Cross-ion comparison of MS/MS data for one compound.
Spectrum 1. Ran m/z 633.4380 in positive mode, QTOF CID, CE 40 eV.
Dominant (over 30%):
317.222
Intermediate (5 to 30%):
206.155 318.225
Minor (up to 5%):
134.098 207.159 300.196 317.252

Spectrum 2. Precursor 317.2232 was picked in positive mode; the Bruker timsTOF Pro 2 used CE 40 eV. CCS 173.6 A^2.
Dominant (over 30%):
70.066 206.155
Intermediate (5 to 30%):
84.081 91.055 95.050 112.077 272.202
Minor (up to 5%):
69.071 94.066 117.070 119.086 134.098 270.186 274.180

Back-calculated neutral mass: 316.2154 from 633.4380 as [2M+H]+, 316.2159 from 317.2232 as [M+H]+.
{"formula": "C19H28N2O2", "fragments": "from the [M+H]+ precursor, 206.155 C13H20NO+; 112.077 C6H10NO+; 91.055 C7H7+; 84.081 C5H10N+; 70.066 C4H8N+", "smiles": "NC1CCCC1C(=O)N1CCC(OCCCc2ccccc2)C1"}
